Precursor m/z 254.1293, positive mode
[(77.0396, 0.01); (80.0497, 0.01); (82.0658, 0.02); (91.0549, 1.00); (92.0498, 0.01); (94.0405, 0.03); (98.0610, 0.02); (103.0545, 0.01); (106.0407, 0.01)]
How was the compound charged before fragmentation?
[M+H]+
What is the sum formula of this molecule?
C15H15N3O
How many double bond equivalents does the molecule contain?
10
Give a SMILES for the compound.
N#Cc1nc(Cc2ccccc2)oc1N1CCCC1
Which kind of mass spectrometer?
Bruker timsTOF Pro 2
Energy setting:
60 eV
CCS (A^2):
163.1
